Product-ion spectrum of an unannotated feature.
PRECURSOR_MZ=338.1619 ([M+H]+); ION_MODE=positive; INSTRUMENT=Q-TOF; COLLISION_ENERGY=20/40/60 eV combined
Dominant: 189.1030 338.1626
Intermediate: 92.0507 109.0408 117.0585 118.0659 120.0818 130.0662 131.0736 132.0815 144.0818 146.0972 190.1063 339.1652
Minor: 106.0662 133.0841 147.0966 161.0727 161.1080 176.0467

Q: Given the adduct [M+H]+, what is the neutral mass? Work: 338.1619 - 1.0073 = 337.1546 Da.
Elemental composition C18H19N5O2 (+2.2 ppm, RDBE 12), picked from 37 formulas within 10 ppm.
Fragments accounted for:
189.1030 C11H13N2O+, loss of C7H7N3O
146.0972 C10H12N+, loss of C8H8N4O2
132.0815 C9H10N+, loss of C9H10N4O2
131.0736 C9H9N+, loss of C9H11N4O2
130.0662 C9H8N+, loss of C9H12N4O2
Substructure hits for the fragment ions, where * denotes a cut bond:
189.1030 *C(=O)N1CCC(c2cccnc2)CC1
146.0972 *CCC(CC*)c1cccnc1
Identity: 3-{1-[5-(1-methyl-1H-pyrazol-3-yl)-1,2-oxazole-3-carbonyl]piperidin-4-yl}pyridine, C18H19N5O2, structure Cn1ccc(-c2cc(C(=O)N3CCC(c4cccnc4)CC3)no2)n1.
